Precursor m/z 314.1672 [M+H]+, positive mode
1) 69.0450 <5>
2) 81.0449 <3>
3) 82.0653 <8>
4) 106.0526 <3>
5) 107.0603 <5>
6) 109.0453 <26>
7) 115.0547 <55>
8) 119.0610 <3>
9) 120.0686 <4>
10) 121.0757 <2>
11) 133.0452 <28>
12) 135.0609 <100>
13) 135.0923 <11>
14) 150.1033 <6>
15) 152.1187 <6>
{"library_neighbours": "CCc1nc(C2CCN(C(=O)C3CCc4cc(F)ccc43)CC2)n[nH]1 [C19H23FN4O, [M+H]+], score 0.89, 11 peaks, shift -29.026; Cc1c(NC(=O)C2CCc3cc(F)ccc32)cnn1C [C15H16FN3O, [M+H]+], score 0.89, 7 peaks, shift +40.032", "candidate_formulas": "C18H20FN3O (+2.8 ppm), C10H19N9O3 (-3.7 ppm), C13H26F2NO3P (-6.1 ppm); 27 CHNOPSFCl formulas within 10 ppm", "formula": "C18H20FN3O", "fragments": "135.0609 C9H8F+; 133.0452 C9H6F+; 115.0547 C9H7+", "diagnostic_ions": "109.0453 = fluorobenzyl", "smiles": "O=C(C1CCc2cc(F)ccc21)N1CCC(c2ncc[nH]2)CC1", "instrument": "Bruker timsTOF Pro 2", "collision_energy": "60 eV", "ccs": "169.5"}
